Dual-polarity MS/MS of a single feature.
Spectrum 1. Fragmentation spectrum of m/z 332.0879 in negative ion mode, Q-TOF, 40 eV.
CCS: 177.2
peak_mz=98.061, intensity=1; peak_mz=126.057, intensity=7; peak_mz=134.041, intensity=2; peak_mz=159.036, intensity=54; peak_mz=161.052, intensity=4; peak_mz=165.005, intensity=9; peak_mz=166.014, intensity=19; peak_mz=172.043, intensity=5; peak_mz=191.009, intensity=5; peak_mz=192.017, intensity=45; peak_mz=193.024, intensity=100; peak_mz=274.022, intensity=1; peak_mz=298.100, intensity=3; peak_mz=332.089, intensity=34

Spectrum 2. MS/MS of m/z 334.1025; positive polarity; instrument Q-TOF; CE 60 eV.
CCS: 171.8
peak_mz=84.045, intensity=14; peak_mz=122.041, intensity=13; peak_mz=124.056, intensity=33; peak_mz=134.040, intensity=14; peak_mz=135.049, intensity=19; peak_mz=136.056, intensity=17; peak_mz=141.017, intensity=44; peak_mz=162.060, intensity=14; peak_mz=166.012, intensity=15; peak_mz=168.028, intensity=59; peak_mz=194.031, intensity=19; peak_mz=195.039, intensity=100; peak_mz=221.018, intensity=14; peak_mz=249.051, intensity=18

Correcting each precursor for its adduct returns 333.0952 from 332.0879 as [M-H]-, 333.0952 from 334.1025 as [M+H]+.
Which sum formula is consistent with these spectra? C16H16FN3O2S. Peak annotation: from the [M-H]- precursor, 193.024 C9H6FN2S-, 192.017 C9H5FN2S-, 191.009 C9H4FN2S-, 126.057 C6H8NO2-. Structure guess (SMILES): CCN1CC(C(=O)Nc2scnc2-c2ccc(F)cc2)CC1=O.
